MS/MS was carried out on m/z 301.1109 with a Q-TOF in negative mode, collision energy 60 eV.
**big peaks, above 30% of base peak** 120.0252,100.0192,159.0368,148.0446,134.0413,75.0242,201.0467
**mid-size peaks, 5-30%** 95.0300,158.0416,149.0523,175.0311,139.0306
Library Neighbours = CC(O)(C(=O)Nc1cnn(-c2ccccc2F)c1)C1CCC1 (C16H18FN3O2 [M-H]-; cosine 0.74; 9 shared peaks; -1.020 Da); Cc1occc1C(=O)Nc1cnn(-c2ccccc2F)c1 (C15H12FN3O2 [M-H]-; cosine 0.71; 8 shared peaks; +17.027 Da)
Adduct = [M-H]-
Formula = C15H15FN4O2
Precursor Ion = C15H14FN4O2-
Groups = amide, lactam, benzene ring, pyrazole, aryl fluoride
Name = N-[1-(2-fluorophenyl)-1H-pyrazol-4-yl]-1-methyl-5-oxopyrrolidine-3-carboxamide
Smiles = CN1CC(C(=O)Nc2cnn(-c3ccccc3F)c2)CC1=O
